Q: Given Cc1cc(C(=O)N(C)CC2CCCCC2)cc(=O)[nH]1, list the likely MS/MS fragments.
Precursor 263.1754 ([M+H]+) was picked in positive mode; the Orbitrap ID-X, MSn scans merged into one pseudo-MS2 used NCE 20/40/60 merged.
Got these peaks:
55.054[16] <C4H7+>
63.023[3]
65.039[9] <C5H5+>
91.042[2] <C6H5N+>
92.049[5] <C6H6N+>
94.065[4] <C6H8N+>
109.052[19] <C6H7NO+>
110.060[20] <C6H8NO+>
122.060[7]
149.071[8] <C8H9N2O+>
167.081[10] <C8H11N2O2+>
263.175[100] <C15H23N2O2+>
